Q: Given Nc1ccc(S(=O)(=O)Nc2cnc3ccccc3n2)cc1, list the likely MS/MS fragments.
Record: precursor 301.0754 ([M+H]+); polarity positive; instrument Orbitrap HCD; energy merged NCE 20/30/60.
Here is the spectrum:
data = {65.038: 20, 80.049: 4, 92.049: 53, 108.044: 48, 110.060: 17, 118.052: 8, 144.056: 2, 145.063: 3, 146.071: 12, 156.011: 100, 226.029: 2, 301.076: 15}
